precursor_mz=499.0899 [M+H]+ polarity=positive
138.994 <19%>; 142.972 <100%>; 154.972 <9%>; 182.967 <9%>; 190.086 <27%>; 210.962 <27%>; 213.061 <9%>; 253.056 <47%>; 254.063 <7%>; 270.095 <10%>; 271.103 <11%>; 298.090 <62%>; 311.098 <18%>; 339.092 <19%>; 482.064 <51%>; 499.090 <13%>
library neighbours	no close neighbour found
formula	C25H23ClN2O3S2
precursor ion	C25H24ClN2O3S2+
groups	lactam; aniline nitrogen; thioether; benzene ring; morpholine; thiophene; aryl chloride
name	GNE-140
smiles	O=C1NC(c2ccc(N3CCOCC3)cc2)(c2ccsc2)CC(O)=C1Sc1ccccc1Cl
instrument	Orbitrap ID-X
collision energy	NCE 20/30/60 merged
